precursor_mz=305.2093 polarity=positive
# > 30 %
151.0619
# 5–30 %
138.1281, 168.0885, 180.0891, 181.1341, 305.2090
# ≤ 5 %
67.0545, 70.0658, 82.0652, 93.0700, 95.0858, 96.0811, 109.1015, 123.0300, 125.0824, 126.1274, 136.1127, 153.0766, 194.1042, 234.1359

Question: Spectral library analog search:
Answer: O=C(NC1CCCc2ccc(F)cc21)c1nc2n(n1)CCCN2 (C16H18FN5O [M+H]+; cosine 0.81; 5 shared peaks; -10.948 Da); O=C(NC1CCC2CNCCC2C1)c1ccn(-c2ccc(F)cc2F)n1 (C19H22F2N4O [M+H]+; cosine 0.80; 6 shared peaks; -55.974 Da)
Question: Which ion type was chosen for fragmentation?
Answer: [M+H]+
Question: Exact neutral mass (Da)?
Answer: 304.2012
Question: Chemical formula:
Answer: C15H24N6O
Question: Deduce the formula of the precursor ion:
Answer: C15H25N6O+
Question: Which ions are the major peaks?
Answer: 181.1341 C10H17N2O+; 180.0891 C7H10N5O+; 168.0885 C6H10N5O+; 151.0619 C6H7N4O+; 138.1281 C9H16N+
Question: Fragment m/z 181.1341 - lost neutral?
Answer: C5H8N4
Question: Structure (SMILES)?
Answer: CC1CC2(CCNCC2)CN1C(=O)c1nc2n(n1)CCCN2
Question: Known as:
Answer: 3-methyl-2-{4H,5H,6H,7H-[1,2,4]triazolo[1,5-a]pyrimidine-2-carbonyl}-2,8-diazaspiro[4.5]decane
Question: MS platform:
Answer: Bruker timsTOF Pro 2
Question: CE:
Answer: 40 eV
Question: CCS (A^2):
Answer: 174.3
